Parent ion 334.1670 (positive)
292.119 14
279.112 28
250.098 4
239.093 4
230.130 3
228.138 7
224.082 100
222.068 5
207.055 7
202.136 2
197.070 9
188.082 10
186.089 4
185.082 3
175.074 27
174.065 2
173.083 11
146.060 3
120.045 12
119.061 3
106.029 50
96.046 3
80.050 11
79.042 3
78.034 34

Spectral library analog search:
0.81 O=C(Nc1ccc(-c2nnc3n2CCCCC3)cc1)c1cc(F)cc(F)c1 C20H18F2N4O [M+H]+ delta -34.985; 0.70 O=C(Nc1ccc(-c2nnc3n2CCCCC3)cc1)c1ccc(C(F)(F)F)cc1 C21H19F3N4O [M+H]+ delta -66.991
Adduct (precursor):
[M+H]+
Mass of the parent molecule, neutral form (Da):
333.1590
Neutral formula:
C19H19N5O
Give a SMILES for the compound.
O=C(Nc1ccc(-c2nnc3n2CCCCC3)cc1)c1cccnc1
Instrument:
Bruker timsTOF Pro 2
Energy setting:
60 eV
CCS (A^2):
187.6
